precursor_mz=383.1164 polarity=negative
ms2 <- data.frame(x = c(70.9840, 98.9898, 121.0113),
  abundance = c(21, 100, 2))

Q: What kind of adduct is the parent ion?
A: [M-H]-
Q: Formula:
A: C17H19F3N4OS
Q: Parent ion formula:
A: C17H18F3N4OS-
Q: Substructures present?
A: amide, thioether, benzene ring, trifluoromethyl
Q: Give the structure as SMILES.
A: O=C(NC1CCCC(C(F)(F)F)C1)c1ccc(CSc2nnc[nH]2)cc1
Q: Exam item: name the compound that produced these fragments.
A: 4-[(4H-1,2,4-triazol-3-ylsulfanyl)methyl]-N-[3-(trifluoromethyl)cyclohexyl]benzamide
Q: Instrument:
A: Bruker timsTOF Pro 2
Q: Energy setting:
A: 60 eV
Q: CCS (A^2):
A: 177.8
